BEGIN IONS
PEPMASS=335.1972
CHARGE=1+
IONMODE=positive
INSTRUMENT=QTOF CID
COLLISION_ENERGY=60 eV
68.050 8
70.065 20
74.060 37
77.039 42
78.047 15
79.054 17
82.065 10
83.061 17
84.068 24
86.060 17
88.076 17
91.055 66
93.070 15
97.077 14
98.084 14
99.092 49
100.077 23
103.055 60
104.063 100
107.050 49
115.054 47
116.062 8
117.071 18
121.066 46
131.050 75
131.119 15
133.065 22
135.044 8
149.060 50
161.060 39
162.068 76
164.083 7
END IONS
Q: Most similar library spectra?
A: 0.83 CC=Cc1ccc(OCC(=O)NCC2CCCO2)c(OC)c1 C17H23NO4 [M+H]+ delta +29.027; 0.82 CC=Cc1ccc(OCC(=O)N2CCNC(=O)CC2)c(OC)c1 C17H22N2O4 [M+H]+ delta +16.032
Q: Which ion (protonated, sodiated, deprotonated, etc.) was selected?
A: [M+H]+
Q: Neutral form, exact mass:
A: 334.1893
Q: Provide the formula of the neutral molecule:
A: C18H26N2O4
Q: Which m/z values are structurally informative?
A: 91.055 = benzyl/tropylium, 77.039 = phenyl
Q: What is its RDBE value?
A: 7
Q: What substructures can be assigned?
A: amide, alcohol, methoxy, tertiary amine, benzene ring, piperazine
Q: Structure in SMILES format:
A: CC=Cc1ccc(OCC(=O)N2CCN(CCO)CC2)c(OC)c1
